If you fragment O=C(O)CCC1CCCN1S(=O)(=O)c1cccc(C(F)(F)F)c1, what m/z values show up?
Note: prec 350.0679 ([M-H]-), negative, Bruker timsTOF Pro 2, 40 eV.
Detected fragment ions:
64.9709:11[HO2S-] 145.0275:77[C7H4F3-] 160.0385:88 161.0220:15 189.9899:13 208.9894:100[C7H4F3O2S-] 223.9999:100[C7H5F3NO2S-] 306.0788:63[C13H15F3NO2S-]
CCS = 173.5
